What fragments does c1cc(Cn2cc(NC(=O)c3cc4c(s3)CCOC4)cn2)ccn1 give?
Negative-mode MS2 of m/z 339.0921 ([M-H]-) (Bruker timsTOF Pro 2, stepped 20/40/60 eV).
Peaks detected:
107.013 20, 108.020 10, 109.012 35, 139.022 23, 199.063 43, 217.031 8, 247.042 23, 339.092 100
